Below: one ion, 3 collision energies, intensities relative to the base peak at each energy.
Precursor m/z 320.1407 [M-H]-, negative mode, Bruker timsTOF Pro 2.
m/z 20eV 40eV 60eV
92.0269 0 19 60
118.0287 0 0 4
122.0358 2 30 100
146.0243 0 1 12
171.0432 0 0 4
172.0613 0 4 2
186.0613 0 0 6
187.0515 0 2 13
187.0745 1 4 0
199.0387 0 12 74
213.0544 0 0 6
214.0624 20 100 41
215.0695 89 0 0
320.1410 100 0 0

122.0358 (C5H4N3O-) becomes the base peak at high energy, while 320.1410 (C19H18N3O2-) holds that role at low energy.
formula: C19H19N3O2
smiles: Cc1cccc(COc2cccc(C(=O)Nc3cc(C)n[nH]3)c2)c1
